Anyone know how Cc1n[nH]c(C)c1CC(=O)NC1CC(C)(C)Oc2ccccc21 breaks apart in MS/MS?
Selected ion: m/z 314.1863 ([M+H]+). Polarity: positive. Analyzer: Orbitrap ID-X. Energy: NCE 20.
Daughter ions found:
109.076 3
119.049 4
122.060 10
154.097 15
161.096 100
258.124 3
314.186 76
